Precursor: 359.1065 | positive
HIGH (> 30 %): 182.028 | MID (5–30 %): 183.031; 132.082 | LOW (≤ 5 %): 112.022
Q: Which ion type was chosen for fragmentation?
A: [M+H]+
Q: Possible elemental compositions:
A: C18H18N2O4S (+1.4 ppm), C13H25Cl2N2O3P (+3.5 ppm), C12H20ClF5O4 (+6.1 ppm), C9H17F3N8S2 (+6.3 ppm), C24H13F3 (+6.4 ppm); 118 CHNOPSFCl formulas within 10 ppm
Q: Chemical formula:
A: C18H18N2O4S
Q: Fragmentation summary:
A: 182.028 C8H8NO2S+; 132.082 C9H10N+
Q: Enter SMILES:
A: CC(=O)NCc1ccc(C(=O)N2Cc3ccccc3CC2C(=O)O)s1
Q: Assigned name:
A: 2-[5-(acetamidomethyl)thiophene-2-carbonyl]-1,2,3,4-tetrahydroisoquinoline-3-carboxylic acid
Q: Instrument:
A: Bruker timsTOF Pro 2
Q: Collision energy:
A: 20 eV
Q: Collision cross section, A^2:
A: 183.3
